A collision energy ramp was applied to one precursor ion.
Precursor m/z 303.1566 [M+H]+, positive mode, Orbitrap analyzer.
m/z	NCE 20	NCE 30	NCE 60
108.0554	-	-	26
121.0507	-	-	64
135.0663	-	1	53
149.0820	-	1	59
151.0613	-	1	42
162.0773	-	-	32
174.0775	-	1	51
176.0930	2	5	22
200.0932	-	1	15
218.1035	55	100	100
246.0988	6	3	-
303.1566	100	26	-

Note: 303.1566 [C14H19N6O2+] is the top peak at low CE, replaced by 218.1035 [C10H12N5O+] once the energy is high.
Question: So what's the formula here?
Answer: C14H18N6O2
Question: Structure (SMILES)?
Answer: Cc1nnc2c(N3CCOC(C(=O)NC4CC4)C3)nccn12
